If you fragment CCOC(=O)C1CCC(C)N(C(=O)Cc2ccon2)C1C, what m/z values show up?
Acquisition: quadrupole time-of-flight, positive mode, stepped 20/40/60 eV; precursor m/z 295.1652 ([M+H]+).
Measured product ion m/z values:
+, up to 5% at m/z 67.0549 [C5H7+]	69.0707 [C5H9+]	93.0704 [C7H9+]	122.0970 [C8H12N+]	141.0915 [C8H13O2+].
++, 5 to 30% at m/z 82.0294 [C4H4NO+]	95.0861 [C7H11+]	97.0654 [C6H9O+]	110.0241 [C5H4NO2+]	112.1126 [C7H14N+]	115.0759 [C6H11O2+]	123.0810 [C8H11O+]	143.1071 [C8H15O2+]	153.0662 [C7H9N2O2+]	169.1228 [C10H17O2+]	249.1239 [C13H17N2O3+].
+++, over 30% at m/z 140.1074 [C8H14NO+]	186.1491 [C10H20NO2+]	295.1660 [C15H23N2O4+].
